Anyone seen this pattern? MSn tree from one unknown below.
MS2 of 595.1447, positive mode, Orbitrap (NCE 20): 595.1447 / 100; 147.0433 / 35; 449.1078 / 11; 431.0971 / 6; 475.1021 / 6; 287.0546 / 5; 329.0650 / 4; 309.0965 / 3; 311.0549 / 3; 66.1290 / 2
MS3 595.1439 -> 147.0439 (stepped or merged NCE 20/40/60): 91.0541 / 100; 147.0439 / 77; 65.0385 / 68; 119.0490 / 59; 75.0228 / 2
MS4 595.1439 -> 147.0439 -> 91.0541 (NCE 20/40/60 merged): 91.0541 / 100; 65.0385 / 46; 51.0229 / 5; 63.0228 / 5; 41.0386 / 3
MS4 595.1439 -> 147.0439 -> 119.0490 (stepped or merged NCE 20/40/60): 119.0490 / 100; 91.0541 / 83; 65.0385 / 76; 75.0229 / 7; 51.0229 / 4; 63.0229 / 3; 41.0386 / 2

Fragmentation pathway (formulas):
C30H27O13+ -(C21H20O11)-> C9H7O2+ -(C2O2)-> C7H7+
C30H27O13+ -(C21H20O11)-> C9H7O2+ -(CO)-> C8H7O+
Adduct: [M+H]+
Formula: C30H26O13
Name: Orientin-2''-O-p-trans-coumarate
Smiles: O=C(C=Cc1ccc(O)cc1)OC1C(c2c(O)cc(O)c3c(=O)cc(-c4ccc(O)c(O)c4)oc23)OC(CO)C(O)C1O
Main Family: Fabaceae
